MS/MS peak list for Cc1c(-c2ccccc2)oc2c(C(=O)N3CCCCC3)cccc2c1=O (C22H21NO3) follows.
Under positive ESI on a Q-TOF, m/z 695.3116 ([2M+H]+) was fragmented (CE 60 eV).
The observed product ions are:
High (over 30%): 348.1599 [C22H22NO3+]
Mid (5 to 30%): 232.0974, 263.0711 [C17H11O3+]
Low (up to 5%): 147.0081, 265.0871 [C17H13O3+]
